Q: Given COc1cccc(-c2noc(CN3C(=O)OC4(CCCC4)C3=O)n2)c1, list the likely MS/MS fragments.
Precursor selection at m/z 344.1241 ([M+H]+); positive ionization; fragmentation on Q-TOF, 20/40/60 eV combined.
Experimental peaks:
67.055 [11] C5H7+
77.039 [9] C6H5+
79.055 [20] C6H7+
81.070 [38] C6H9+
95.050 [100] C6H7O+
96.081 [16] C6H10N+
107.050 [2] C7H7O+
124.076 [45] C7H10NO+
149.071 [13] C8H9N2O+
161.072 [5] C9H9N2O+
168.066 [21] C8H10NO3+
196.061 [18]
344.125 [4] C17H18N3O5+
